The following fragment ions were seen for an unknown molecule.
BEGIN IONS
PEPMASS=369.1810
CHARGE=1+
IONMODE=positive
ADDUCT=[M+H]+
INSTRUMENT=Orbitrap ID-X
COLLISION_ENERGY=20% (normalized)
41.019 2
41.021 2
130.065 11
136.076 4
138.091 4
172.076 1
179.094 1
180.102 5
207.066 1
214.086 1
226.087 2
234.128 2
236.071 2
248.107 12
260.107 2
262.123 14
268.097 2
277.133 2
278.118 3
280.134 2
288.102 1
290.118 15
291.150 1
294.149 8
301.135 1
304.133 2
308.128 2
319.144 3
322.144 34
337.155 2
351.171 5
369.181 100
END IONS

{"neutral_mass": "368.1736", "precursor_ion": "C21H25N2O4+", "fragments": "322.144 C20H20NO3+, 290.118 C19H16NO2+, 262.123 C18H16NO+", "diagnostic_ions": "130.065 = indolylmethyl (quinolinium)", "formula": "C21H24N2O4", "rdbe": "11", "class": "Vobasan alkaloids", "groups": "ester; ketone; methoxy; benzene ring; indole", "smiles": "CC=C1C[N+](C)([O-])C2Cc3c([nH]c4ccccc34)C(=O)CC1C2C(=O)OC"}
